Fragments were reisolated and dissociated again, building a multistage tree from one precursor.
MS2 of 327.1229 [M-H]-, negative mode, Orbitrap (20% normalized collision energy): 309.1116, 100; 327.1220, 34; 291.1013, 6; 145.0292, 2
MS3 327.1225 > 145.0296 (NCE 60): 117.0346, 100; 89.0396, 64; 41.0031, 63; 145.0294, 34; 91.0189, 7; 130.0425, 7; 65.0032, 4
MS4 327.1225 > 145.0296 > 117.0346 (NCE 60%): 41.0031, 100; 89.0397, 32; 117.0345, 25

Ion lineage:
C19H19O5- -(C10H14O3)-> C9H5O2- -(CO)-> C8H5O-
Question: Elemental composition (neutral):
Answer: C19H20O5
Question: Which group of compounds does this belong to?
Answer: Tetralins
Question: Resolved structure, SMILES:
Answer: CC1CC(=O)C2=C(CCC3(O)C2C(=O)c2cccc(O)c2C3O)C1
Question: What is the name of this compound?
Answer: Panglimycin C
